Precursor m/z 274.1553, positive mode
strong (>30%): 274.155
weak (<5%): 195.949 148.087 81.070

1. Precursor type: [M+H]+
2. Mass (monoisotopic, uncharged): 273.1477
3. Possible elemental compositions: C7H21ClFN7O (0.0 ppm), C15H19N3O2 (+1.1 ppm), C12H23ClF3N (+3.3 ppm), C10H20ClN7 (+4.2 ppm); 8 CHNOPSFCl formulas within 5 ppm
4. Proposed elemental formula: C15H19N3O2
5. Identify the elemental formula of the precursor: C15H20N3O2+
6. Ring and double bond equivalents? 8
7. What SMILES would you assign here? Cc1cc(C)nc(-c2noc(C3CCCOCC3)n2)c1
8. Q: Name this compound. 2,4-dimethyl-6-[5-(oxepan-4-yl)-1,2,4-oxadiazol-3-yl]pyridine
9. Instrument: Orbitrap ID-X
10. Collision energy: NCE 20
